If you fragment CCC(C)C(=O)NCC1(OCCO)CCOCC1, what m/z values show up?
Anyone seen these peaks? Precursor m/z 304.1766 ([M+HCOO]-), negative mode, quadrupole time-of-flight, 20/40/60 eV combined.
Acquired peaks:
166.123 / 21 C10H16NO-, 168.139 / 4 C10H18NO-, 196.135 / 35 C11H18NO2-, 258.170 / 100 C13H24NO4-
CCS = 172.2
